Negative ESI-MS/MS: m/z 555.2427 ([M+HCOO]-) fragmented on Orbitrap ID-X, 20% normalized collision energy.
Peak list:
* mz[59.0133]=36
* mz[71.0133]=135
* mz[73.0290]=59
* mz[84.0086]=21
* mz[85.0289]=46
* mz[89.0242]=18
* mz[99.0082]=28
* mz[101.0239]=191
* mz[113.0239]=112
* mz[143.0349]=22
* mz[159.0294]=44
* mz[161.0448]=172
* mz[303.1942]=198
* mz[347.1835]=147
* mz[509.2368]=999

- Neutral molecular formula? C26H38O10
- Main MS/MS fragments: 509.2368 C26H37O10-; 303.1942 C19H27O3-; 101.0239 C4H5O3-
- Any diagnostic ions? 113.0239 = hexuronic-acid or hexose ring fragment; 59.0133 = acetate or sugar cross-ring ion
- What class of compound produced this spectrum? Terpene glycosides
- Predicted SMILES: C1(CC(=O)C2C(=C)CCC3C(C)(COC4OC(CO)C(O)C(O)C4O)C(O)CCC23C)=CCOC1=O
